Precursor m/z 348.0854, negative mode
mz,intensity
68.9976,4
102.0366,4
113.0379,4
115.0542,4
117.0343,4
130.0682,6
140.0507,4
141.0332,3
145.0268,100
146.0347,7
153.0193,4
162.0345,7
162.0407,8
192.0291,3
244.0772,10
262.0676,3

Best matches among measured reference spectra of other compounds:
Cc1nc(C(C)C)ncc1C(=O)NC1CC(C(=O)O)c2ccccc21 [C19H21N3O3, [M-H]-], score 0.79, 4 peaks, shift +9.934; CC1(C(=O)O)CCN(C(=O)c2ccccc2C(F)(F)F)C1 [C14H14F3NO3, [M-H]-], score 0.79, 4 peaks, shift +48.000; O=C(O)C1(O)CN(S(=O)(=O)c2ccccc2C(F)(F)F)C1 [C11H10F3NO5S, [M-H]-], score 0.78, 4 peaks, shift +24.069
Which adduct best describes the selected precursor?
[M-H]-
Candidate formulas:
C18H14F3NO3 (+0.3 ppm), C12H19N3O7S (-4.9 ppm), C18H20ClNO2S (+6.7 ppm), C13H21Cl2N5S (+9.2 ppm); 94 CHNOPSFCl formulas within 10 ppm
What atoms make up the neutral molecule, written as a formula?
C18H14F3NO3
Peak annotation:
244.0772 C17H10NO-, 146.0347 C7H5F3-, 145.0268 C7H4F3-
Degree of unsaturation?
11
Please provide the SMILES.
O=C(O)c1ccc2c(c1)CN(C(=O)c1ccccc1C(F)(F)F)CC2
Which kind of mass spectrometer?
Bruker timsTOF Pro 2
Which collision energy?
60 eV
CCS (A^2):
183.4
